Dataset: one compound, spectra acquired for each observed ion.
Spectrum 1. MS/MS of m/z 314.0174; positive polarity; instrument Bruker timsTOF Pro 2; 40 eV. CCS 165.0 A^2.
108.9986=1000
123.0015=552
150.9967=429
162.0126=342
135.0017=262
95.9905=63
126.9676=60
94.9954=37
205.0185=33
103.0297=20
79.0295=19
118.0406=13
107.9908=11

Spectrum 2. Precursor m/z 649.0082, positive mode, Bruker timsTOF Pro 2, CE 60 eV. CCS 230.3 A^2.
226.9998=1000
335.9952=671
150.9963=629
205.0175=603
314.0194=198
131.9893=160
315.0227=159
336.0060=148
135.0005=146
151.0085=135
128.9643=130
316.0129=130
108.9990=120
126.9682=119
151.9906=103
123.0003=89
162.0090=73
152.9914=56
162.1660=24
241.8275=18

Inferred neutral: 313.0101 from 314.0174 as [M+H]+, 313.0095 from 649.0082 as [2M+Na]+
- What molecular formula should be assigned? C13H7N5OS2
- MS2 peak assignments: from the [M+H]+ precursor, 162.0126 C7H4N3S+; 150.9967 C6H3N2OS+; 135.0017 C6H3N2S+; 123.0015 C5H3N2S+
- Which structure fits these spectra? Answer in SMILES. c1csc(-c2nnc(Sc3ccc4nccnc4n3)o2)c1
- What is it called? 2-{pyrido[2,3-b]pyrazin-6-ylsulfanyl}-5-(thiophen-2-yl)-1,3,4-oxadiazole
